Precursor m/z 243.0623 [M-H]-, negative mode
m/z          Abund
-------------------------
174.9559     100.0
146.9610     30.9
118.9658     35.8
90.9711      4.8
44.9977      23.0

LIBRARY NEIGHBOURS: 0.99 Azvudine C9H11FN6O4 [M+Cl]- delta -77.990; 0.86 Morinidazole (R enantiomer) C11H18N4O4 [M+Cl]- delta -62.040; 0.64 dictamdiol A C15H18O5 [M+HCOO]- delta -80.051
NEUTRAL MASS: 244.0695
CANDIDATE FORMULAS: C5H8F4N6O (0.0 ppm), C9H12N2O6 (+0.2 ppm), C10H16N2OS2 (-3.4 ppm); 14 CHNOPSFCl formulas within 5 ppm
FORMULA: C9H12N2O6
RDBE: 5
GROUPS: alcohol, pyrimidine
NAME: Pseudouridine
SMILES: OC1C(c2c[nH]c(=O)[nH]c2=O)OC(CO)C1O
INSTRUMENT: Orbitrap ID-X
COLLISION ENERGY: merged NCE 15/20/60
